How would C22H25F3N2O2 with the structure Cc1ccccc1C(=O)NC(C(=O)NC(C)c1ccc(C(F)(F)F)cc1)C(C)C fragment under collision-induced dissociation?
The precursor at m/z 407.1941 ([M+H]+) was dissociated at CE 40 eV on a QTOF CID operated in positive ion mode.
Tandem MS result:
91.051 <5> 91.054 <18>[C7H7+] 112.087 <5>[C7H12O+] 119.050 <100>[C8H7O+] 141.116 <6> 167.064 <4>
173.055 <3>[C9H8F3+] 190.120 <8> 190.124 <2>
CCS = 205.4
